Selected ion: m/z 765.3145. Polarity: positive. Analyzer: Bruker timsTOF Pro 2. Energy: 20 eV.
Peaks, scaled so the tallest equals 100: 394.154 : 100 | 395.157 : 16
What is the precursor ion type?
[2M+Na]+
So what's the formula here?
C23H21N3O2
